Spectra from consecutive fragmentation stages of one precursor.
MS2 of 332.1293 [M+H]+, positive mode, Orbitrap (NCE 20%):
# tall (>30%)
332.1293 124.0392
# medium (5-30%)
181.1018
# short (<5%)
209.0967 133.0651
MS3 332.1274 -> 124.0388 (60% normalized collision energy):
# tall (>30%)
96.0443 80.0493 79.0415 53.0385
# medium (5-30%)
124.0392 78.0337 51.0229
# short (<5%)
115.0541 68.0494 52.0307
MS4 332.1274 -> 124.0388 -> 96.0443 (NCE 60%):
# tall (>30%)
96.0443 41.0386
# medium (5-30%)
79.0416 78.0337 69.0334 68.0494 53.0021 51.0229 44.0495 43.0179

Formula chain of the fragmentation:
C21H18NO3+ -(C15H12O)-> C6H6NO2+ -(CO)-> C5H6NO+
Formula: C21H17NO3
Smiles: Cc1ccc(C(=O)C(OC(=O)c2ccncc2)c2ccccc2)cc1
Name: 2-(4-methylphenyl)-2-oxo-1-phenylethyl isonicotinate
